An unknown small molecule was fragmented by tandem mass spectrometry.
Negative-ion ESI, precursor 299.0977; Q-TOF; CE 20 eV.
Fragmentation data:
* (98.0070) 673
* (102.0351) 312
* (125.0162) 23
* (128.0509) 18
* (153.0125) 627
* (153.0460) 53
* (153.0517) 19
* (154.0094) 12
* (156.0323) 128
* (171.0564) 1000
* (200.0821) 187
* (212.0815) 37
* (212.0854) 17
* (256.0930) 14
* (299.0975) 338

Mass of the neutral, [M-H]- basis: 299.0977 + 1.0073 = 300.1050 Da
A 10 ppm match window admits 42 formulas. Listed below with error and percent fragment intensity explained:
C15H16N4OS +1.6 ppm, 99%
C13H21N2O2PS -3.9 ppm, 98%
C12H14F2N4O3 +5.3 ppm, 97%
C8H13FN10S +6.8 ppm, 98%
For C15H16N4OS, m/z 256.0930 corresponds to C14H14N3S-; C8H13FN10S offers no such fragment.
Most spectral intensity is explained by C15H16N4OS; it sits at +1.6 ppm with RDBE 10.
MS2 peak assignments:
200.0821 C11H10N3O-, loss of C4H5NS
171.0564 C10H7N2O-, loss of C5H8N2S
156.0323 C9H4N2O-, loss of C6H11N2S
153.0460 C10H5N2-, loss of C5H10N2OS
153.0125 C6H5N2OS-, loss of C9H10N2
102.0351 C7H4N-, loss of C8H11N3OS
98.0070 C4H4NS-, loss of C11H11N3O
The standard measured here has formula C15H16N4OS and structure N#Cc1ccc(C(C)NC(=O)NCc2nc(C)cs2)cc1.
Mirror-image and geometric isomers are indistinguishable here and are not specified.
